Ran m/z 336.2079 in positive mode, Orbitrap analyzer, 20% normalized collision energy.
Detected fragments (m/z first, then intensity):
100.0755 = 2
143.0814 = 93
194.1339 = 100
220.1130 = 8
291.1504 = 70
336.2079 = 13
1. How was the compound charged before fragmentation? [M+H]+
2. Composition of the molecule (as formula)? C18H26FN3O2
3. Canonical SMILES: CN(C)C(=O)CCNC(=O)N1CCC(Cc2cccc(F)c2)CC1
